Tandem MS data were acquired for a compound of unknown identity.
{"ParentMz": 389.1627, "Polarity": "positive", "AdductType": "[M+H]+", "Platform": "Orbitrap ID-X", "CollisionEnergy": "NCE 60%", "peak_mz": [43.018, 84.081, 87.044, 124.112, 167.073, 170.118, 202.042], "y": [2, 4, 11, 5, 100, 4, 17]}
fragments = 202.042 C12H9ClN+; 170.118 C9H16NO2+; 167.073 C12H9N+; 124.112 C8H14N+; 87.044 C4H7O2+; 84.081 C5H10N+
diagnostic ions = 84.081 = tetrahydropyridinium (piperidine type)
formula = C21H25ClN2O3
rdbe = 10
groups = carboxylic acid, tertiary amine, benzene ring, pyridine, piperidine, aryl chloride
smiles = O=C(O)CCCN1CCC(OC(c2ccc(Cl)cc2)c2ccccn2)CC1
name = Bepotastine
